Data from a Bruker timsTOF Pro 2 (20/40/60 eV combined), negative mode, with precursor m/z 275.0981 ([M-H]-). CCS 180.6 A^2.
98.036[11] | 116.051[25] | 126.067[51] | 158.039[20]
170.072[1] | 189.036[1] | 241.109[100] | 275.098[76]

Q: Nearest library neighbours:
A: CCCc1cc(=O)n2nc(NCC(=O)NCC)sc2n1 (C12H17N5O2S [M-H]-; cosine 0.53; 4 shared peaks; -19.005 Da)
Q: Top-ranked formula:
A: C13H16N4OS
Q: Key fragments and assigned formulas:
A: 158.039 C5H8N3OS-
Q: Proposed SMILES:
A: CCNC(=O)CNc1nnc(Cc2ccccc2)s1
